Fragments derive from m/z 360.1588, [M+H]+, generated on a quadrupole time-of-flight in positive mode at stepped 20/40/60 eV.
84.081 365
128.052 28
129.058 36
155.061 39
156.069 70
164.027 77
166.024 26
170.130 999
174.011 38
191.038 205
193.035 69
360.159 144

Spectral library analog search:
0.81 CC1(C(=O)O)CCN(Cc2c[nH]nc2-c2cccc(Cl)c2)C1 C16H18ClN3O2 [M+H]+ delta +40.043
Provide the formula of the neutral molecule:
C18H22ClN5O
Fragmentation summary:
191.038 C10H8ClN2+, 170.130 C8H16N3O+, 84.081 C5H10N+
Elucidated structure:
O=C1NCCN1C1CCCN(Cc2c[nH]nc2-c2cccc(Cl)c2)C1
Library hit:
1-(1-{[3-(3-chlorophenyl)-1H-pyrazol-4-yl]methyl}piperidin-3-yl)imidazolidin-2-one
